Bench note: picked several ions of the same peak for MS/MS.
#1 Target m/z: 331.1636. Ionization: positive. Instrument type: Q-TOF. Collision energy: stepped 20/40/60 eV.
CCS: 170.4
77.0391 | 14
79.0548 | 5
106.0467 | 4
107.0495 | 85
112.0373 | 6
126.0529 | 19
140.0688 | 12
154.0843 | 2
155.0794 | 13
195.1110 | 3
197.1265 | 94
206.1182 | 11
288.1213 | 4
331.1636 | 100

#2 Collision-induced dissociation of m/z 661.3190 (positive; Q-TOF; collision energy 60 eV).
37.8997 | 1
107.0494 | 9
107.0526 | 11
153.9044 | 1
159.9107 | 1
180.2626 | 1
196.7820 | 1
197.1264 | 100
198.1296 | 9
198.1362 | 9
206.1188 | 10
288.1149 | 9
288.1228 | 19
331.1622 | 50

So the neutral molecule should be 330.1563 from 331.1636 as [M+H]+; 330.1559 from 661.3190 as [2M+H]+.
- What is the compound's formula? C16H21F3N2O2
- Assign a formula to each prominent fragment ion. from the [M+H]+ precursor, 197.1265 C8H16F3N2+; 155.0794 C5H10F3N2+; 126.0529 C4H7F3N+; 107.0495 C7H7O+; 77.0391 C6H5+
- Enter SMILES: CC1CN(CC(F)(F)F)CCN(C(=O)Cc2cccc(O)c2)C1
